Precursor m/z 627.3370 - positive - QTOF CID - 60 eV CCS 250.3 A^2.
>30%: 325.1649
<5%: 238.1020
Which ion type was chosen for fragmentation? [2M+Na]+
Formula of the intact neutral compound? C16H22N4O2
